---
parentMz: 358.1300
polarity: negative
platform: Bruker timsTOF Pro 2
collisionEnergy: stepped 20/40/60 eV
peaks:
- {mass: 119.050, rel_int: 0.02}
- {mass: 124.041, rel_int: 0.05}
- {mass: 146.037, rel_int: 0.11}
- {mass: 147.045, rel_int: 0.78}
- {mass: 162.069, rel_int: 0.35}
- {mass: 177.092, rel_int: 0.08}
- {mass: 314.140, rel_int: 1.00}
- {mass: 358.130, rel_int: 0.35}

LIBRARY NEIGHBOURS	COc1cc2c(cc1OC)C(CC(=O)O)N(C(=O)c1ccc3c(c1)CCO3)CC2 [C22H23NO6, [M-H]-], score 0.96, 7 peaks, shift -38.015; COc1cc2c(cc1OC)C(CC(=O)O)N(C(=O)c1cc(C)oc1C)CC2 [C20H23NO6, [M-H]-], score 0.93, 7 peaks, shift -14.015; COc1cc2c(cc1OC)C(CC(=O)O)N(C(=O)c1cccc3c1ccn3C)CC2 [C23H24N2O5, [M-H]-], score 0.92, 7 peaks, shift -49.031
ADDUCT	[M-H]-
CANDIDATE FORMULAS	C10H23FN5O6P (+0.8 ppm), C19H21NO6 (+1.1 ppm), C13H23F2NO8 (-5.3 ppm), C14H27F2NO3S2 (-7.7 ppm), C12H22ClN9S (-9.6 ppm); 69 CHNOPSFCl formulas within 10 ppm
FORMULA	C19H21NO6
FRAGMENTS	314.140 C18H20NO4-; 177.092 C11H13O2-; 162.069 C10H10O2-; 147.045 C9H7O2-; 146.037 C9H6O2-
SMILES	c1c(OC)c(OC)cc2c1C(CC(=O)O)N(C(=O)c1ccoc1C)CC2
